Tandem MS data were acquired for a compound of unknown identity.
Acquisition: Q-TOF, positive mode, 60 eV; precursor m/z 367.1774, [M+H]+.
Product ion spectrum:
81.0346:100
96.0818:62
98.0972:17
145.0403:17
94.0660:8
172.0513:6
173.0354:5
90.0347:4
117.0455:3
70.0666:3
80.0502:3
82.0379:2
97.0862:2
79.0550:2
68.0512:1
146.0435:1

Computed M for [M+H]+: 367.1774 - 1.0073 = 366.1701
Exam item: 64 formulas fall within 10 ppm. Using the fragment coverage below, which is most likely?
C17H23FN4O4 -0.6 ppm, 98%
C13H22N10OS +0.7 ppm, 98%
C18H27N2O4P -2.0 ppm, 98%
C20H22N4O3 +2.5 ppm, 98%
Result: C20H22N4O3 (+2.5 ppm, RDBE 12). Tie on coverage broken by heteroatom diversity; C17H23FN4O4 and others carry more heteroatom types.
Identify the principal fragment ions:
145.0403 C8H5N2O+, loss of C12H18N2O2
98.0972 C6H12N+, loss of C14H11N3O3
96.0818 C6H10N+, loss of C14H13N3O3
94.0660 C6H8N+, loss of C14H15N3O3
81.0346 C5H5O+, loss of C15H18N4O2
Result: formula C20H22N4O3, SMILES CN1CCC(N(Cc2ccco2)C(=O)c2n[nH]c3ccccc3c2=O)CC1
